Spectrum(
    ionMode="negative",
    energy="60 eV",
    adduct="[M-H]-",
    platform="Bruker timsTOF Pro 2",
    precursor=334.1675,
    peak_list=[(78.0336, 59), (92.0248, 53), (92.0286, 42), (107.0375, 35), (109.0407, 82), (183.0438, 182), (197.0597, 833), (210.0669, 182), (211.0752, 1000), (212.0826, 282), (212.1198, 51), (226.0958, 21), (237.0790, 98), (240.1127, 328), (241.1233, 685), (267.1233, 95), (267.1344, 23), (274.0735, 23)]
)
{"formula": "C19H21N5O", "smiles": "CCC(C)c1nccc(Nc2ccc(Oc3ccc(C)nn3)cc2)n1", "name": "2-(butan-2-yl)-N-{4-[(6-methylpyridazin-3-yl)oxy]phenyl}pyrimidin-4-amine"}
